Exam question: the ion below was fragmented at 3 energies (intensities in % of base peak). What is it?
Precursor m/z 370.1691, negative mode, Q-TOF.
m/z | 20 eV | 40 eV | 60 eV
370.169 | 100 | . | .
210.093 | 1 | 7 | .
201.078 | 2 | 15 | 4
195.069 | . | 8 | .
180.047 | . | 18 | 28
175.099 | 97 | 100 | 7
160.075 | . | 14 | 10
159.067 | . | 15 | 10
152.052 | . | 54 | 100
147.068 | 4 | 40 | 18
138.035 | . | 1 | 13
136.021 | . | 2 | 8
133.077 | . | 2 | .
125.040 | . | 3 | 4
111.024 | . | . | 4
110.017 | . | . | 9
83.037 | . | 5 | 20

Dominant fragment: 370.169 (C19H21FN5O2-) at low energy, 152.052 (C8H7FNO-) at high energy.
ADDUCT	[M-H]-
FRAGMENTS	201.078 C10H9N4O-; 180.047 C9H7FNO2-; 175.099 C9H11N4-; 160.075 C10H10NO-; 159.067 C8H7N4-; 152.052 C8H7FNO-; 147.068 C7H7N4-; 138.035 C10H4N-
FORMULA	C19H22FN5O2
SMILES	COc1ccc(C(C)NC(=O)CCc2c(C)nc3ncnn3c2C)cc1F
NAME	3-{5,7-dimethyl-[1,2,4]triazolo[1,5-a]pyrimidin-6-yl}-N-[1-(3-fluoro-4-methoxyphenyl)ethyl]propanamide
